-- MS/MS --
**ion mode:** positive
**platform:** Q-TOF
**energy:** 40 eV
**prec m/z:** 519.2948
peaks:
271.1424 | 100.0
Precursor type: [2M+Na]+
Elemental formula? C14H20N2O2
